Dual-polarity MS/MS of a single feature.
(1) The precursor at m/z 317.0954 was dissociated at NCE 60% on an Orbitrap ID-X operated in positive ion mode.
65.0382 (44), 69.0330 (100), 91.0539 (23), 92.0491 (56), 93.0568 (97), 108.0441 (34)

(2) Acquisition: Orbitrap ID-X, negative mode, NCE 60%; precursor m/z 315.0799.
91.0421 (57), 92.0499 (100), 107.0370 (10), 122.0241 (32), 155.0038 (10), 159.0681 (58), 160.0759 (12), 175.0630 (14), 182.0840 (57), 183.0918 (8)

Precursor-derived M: 316.0881 from 317.0954 as [M+H]+; 316.0872 from 315.0799 as [M-H]-.
Question: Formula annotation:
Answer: C16H16N2O3S
Question: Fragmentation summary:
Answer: from the [M-H]- precursor, 160.0759 C10H10NO-; 159.0681 C10H9NO-; 155.0038 C6H5NO2S-; 92.0499 C6H6N-; 91.0421 C6H5N-
Question: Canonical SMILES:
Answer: O=C(Nc1ccc(S(=O)(=O)Nc2ccccc2)cc1)C1CC1
